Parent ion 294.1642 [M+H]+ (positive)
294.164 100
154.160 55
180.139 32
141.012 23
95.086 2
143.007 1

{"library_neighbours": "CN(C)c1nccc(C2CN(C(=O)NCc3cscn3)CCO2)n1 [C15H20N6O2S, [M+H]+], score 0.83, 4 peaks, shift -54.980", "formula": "C15H23N3OS", "precursor_ion": "C15H24N3OS+", "fragments": "180.139 C11H18NO+; 154.160 C10H20N+; 141.012 C5H5N2OS+", "smiles": "C1CCCCC12CCCN(C(=O)Nc1nc(C)cs1)C2", "instrument": "Bruker timsTOF Pro 2", "collision_energy": "20 eV", "ccs": "171.7"}
